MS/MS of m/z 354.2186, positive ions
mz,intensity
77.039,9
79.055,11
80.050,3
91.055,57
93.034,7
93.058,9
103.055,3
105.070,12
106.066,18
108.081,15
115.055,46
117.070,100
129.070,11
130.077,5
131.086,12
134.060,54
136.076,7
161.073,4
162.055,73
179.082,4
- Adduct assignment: [M+H]+
- Formula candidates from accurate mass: C21H27N3O2 (+2.8 ppm), C18H31ClF3N (+4.6 ppm), C15H32ClN3O4 (+9.0 ppm), C19H26F3N3 (+9.7 ppm); 31 CHNOPSFCl formulas within 10 ppm
- Candidate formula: C21H27N3O2
- Key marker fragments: 91.055 = benzyl/tropylium; 77.039 = phenyl
- In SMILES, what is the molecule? CCc1c(C(=O)N2C(C)CC(c3ccccc3)C2C)[nH]c(C)c1C(N)=O
- MS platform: Bruker timsTOF Pro 2
- Collision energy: 60 eV
- Collision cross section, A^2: 191.3
